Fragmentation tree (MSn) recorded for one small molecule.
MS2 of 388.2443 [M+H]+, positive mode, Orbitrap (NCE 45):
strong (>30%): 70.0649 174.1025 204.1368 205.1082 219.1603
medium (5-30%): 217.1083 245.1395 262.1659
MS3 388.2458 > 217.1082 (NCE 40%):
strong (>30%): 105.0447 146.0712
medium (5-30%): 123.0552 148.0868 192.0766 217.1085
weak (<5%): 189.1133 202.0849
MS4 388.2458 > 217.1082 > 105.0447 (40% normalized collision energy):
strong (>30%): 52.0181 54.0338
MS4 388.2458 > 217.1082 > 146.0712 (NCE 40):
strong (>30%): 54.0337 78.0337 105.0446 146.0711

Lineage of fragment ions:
C19H30N7O2+ -(C8H17N3O)-> C11H13N4O+ -(C5H8N2O)-> C6H5N2+
C19H30N7O2+ -(C8H17N3O)-> C11H13N4O+ -(C3H5NO)-> C8H8N3+
FORMULA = C19H29N7O2
SMILES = CCc1noc(CN(C)C(=O)c2nc(C)c(C)c(N3CCC(N(C)C)C3)n2)n1
